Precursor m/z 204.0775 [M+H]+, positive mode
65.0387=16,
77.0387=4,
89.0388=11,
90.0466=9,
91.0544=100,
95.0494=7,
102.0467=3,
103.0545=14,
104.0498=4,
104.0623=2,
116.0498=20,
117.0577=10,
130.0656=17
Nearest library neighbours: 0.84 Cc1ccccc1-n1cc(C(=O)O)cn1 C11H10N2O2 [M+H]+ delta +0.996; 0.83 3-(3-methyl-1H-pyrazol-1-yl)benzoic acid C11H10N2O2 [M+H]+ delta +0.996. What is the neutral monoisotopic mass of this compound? 203.0695. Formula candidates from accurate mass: C5H12F3N3S (-0.9 ppm), C7H10FN3O3 (-1.9 ppm), C10H9N3O2 (+3.7 ppm), C8H14NO3P (-4.5 ppm). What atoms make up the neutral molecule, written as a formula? C10H9N3O2. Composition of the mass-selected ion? C10H10N3O2+. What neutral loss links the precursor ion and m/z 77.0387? C4H5N3O2. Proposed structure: O=C(O)Cn1cc(-c2ccccc2)nn1. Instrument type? Orbitrap ID-X. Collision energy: 60% (normalized).
